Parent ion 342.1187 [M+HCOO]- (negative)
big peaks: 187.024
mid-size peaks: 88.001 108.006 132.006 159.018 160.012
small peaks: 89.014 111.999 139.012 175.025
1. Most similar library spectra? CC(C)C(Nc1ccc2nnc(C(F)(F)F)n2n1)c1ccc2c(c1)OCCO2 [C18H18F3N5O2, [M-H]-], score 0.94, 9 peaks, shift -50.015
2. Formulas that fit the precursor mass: C13H14F3N5 (+1.2 ppm), C10H21ClFN5S (+5.0 ppm), C12H18F3NO4 (+5.7 ppm), C10H15N7O4 (+6.5 ppm), C7H17ClFN9O (-8.0 ppm); 23 CHNOPSFCl formulas within 10 ppm
3. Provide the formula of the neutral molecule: C13H14F3N5
4. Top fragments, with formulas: 187.024 C6H2F3N4-
5. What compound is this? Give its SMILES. FC(F)(F)c1nnc2ccc(NCC3CC=CCC3)nn12
6. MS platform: Bruker timsTOF Pro 2
7. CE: 60 eV
8. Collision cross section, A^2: 248.7
